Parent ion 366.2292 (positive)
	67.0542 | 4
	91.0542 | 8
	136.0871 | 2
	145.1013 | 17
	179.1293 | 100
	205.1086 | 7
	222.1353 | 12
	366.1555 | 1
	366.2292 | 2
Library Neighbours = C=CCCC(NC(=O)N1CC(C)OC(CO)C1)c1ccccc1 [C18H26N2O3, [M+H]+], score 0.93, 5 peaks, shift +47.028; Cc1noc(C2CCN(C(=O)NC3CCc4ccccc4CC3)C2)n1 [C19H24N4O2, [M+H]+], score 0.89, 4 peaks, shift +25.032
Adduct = [M+H]+
Neutral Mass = 365.2216
Formula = C21H27N5O
Rdbe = 11
Smiles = C=CCCC(NC(=O)N1CCN(c2nccnc2C)CC1)c1ccccc1
Instrument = Orbitrap ID-X
Collision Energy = NCE 20
